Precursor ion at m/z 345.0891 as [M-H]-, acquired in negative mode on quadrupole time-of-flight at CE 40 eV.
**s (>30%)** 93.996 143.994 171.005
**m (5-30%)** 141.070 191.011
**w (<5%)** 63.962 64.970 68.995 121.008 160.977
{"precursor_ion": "C15H16F3N2O2S-", "fragments": "171.005 C3H5F2N2O2S-; 143.994 C2H4F2NO2S-; 93.996 CH4NO2S-", "formula": "C15H17F3N2O2S", "rdbe": "7", "groups": "sulfonamide, benzene ring, trifluoromethyl", "smiles": "CN(CCc1cccc2ccccc12)S(=O)(=O)NCC(F)(F)F"}
